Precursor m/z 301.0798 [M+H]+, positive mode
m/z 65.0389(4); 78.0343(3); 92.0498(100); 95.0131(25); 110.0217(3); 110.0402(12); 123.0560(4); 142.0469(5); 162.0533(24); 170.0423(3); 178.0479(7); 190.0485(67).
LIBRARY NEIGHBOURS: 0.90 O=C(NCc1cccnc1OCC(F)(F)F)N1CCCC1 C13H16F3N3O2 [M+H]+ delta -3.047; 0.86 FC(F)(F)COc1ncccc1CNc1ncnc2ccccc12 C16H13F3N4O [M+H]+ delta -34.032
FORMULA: C13H11F3N2O3
PRECURSOR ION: C13H12F3N2O3+
FRAGMENTS: 190.0485 C8H7F3NO+, 178.0479 C7H7F3NO+, 162.0533 C7H7F3N+, 95.0131 C5H3O2+, 92.0498 C6H6N+
SMILES: c1cnc(OCC(F)(F)F)c(CNC(=O)c2ccoc2)c1
NAME: N-{[2-(2,2,2-trifluoroethoxy)pyridin-3-yl]methyl}furan-3-carboxamide
INSTRUMENT: Bruker timsTOF Pro 2
COLLISION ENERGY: 40 eV
CCS: 159.2
